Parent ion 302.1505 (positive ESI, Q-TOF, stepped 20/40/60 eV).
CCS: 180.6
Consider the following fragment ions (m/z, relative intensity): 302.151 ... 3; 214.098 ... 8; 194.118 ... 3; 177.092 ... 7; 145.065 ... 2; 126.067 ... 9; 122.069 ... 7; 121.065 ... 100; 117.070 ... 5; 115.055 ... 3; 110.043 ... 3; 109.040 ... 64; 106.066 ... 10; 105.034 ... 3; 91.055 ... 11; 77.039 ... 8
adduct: [M+H]+
formula: C16H19N3O3
smiles: COC(=O)C(C)C(NC(=O)c1cn[nH]c1C)c1ccccc1
